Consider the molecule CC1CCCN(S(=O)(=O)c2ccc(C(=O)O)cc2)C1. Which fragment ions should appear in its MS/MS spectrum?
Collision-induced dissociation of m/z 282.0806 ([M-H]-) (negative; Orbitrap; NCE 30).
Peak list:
63.9623	5
64.9701	22
139.9936	22
141.0014	100
162.0592	48
238.0903	88
282.0797	11
